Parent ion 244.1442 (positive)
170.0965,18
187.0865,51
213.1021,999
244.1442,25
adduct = [M+H]+
formula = C14H17N3O
fragments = 213.1021 C13H13N2O+; 187.0865 C11H11N2O+
smiles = CNC1CCc2[nH]c3ccc(C(N)=O)cc3c2C1
name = Frovatriptan
instrument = Orbitrap ID-X
collision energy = NCE 20%
